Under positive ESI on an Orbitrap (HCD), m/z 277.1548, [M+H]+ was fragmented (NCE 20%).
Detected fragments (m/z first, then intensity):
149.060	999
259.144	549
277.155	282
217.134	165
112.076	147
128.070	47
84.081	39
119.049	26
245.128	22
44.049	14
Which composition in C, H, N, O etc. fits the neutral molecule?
C15H20N2O3
Major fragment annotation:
259.144 C15H19N2O2+; 217.134 C13H17N2O+; 149.060 C9H9O2+; 128.070 C6H10NO2+; 112.076 C6H10NO+; 84.081 C5H10N+
Name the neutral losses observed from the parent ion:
H2O (water) to 259.144
Elucidated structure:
COCc1cccc(C(=O)NC2CCCN(C)C2=O)c1
